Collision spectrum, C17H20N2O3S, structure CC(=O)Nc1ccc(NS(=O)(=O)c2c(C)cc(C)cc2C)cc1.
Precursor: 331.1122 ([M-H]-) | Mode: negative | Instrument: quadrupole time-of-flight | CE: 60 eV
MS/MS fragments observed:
133.041 -> 100 [C7H5N2O-]; 148.064 -> 54 [C8H8N2O-]; 137.043 -> 32 [C8H9S-]; 106.030 -> 31; 147.056 -> 26 [C8H7N2O-]; 105.045 -> 13 [C6H5N2-]; 92.051 -> 12 [C6H6N-]; 149.075 -> 9
